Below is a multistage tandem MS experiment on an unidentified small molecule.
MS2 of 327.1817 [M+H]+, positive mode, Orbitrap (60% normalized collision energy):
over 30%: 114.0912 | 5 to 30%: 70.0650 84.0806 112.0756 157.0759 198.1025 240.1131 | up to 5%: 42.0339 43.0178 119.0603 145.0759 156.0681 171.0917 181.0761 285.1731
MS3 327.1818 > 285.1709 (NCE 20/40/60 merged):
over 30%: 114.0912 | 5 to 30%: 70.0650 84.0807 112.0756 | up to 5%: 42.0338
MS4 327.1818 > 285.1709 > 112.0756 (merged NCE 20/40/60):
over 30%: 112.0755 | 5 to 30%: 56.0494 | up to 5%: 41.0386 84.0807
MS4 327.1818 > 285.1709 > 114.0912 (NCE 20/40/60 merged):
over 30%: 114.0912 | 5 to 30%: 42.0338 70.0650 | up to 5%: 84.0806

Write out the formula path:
C18H23N4O2+ -(C2H2O)-> C16H21N4O+ -(C10H11N3)-> C6H10NO+
C18H23N4O2+ -(C2H2O)-> C16H21N4O+ -(C10H9N3)-> C6H12NO+
Q: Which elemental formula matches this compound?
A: C18H22N4O2
Q: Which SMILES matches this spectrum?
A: CC(=O)c1c(C)nn2c3ccccc3n(CCN3CCOCC3)c12
